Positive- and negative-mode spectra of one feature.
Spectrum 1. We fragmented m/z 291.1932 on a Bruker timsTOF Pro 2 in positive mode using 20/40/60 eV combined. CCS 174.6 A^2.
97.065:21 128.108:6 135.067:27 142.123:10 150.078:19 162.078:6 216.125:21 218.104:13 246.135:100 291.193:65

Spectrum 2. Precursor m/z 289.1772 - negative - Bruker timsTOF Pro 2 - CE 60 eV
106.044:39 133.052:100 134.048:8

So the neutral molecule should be 290.1859 from 291.1932 as [M+H]+, 290.1845 from 289.1772 as [M-H]-.
Question: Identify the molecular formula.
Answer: C14H22N6O
Question: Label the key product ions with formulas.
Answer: from the [M+H]+ precursor, 246.135 C12H16N5O+; 216.125 C11H14N5+; 150.078 C6H8N5+; 135.067 C6H7N4+; 97.065 C6H9O+
Question: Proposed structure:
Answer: Cc1nnc2ccc(NCC3(N(C)C)CCOCC3)nn12
